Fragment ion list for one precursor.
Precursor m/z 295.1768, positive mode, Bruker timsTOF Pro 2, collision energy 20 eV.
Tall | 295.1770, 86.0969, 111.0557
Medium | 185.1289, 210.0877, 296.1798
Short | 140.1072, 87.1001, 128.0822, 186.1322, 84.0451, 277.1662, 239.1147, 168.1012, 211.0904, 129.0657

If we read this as [M+H]+, the neutral should be 295.1768 - 1.0073 = 294.1695 Da.
Got 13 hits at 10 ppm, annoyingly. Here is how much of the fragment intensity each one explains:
C14H22N4O3 +1.1 ppm, 89%
C11H23FN4O4 -2.8 ppm, 61%
C9H23ClN8O +4.0 ppm, 74%
C8H23N8O2P +4.6 ppm, 89%
C12H21F3N4O +9.4 ppm, 63%
Result: C14H22N4O3 (+1.1 ppm, RDBE 6). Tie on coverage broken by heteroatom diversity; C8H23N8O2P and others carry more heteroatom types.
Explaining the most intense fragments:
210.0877 C9H12N3O3+, loss of C5H11N
185.1289 C9H17N2O2+, loss of C5H6N2O
140.1072 C8H14NO+, loss of C6H9N3O2
128.0822 C5H10N3O+, loss of C9H13NO2
111.0557 C5H7N2O+, loss of C9H16N2O2
86.0969 C5H12N+, loss of C9H11N3O3
Bond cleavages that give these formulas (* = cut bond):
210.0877 *C(=O)CC(*)C(=O)NCCc1nc(C)no1
185.1289 *NC(=O)C1CC(=O)N(CC(C)C)C1
140.1072 *C1CC(=O)N(CC(C)C)C1
128.0822 *NCCc1nc(C)no1
Formula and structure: C14H22N4O3; Cc1noc(CCNC(=O)C2CC(=O)N(CC(C)C)C2)n1
